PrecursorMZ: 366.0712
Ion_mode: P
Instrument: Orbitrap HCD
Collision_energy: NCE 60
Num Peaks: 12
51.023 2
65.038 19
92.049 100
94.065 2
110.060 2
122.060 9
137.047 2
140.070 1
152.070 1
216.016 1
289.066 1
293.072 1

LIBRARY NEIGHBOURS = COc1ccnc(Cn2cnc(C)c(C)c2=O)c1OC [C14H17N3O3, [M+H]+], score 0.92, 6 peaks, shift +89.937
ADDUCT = [M+H-H2O]+
NEUTRAL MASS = 383.0751
CANDIDATE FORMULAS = C16H15F2N3O4S (-1.7 ppm), C9H18ClF3N5O4P (+2.0 ppm), C13H15FN7O2PS (+4.0 ppm); 82 CHNOPSFCl formulas within 5 ppm
FORMULA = C16H15F2N3O4S
CLASS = Benzimidazoles / Sulfinylbenzimidazoles
SMILES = COc1ccnc(C[S+]([O-])c2nc3ccc(OC(F)F)cc3[nH]2)c1OC
NAME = pantoprazole
